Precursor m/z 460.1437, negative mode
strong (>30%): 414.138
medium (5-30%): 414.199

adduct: [M+HCOO]-
neutral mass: 415.1456
formula: C20H19F2N5O3
precursor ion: C21H20F2N5O5-
fragments: 414.138 C20H18F2N5O3-
smiles: Cn1c(=O)c2cc(C(=O)NC3CCN(c4ccc(F)cc4F)C3)cnc2n(C)c1=O
instrument: Orbitrap ID-X
collision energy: NCE 20
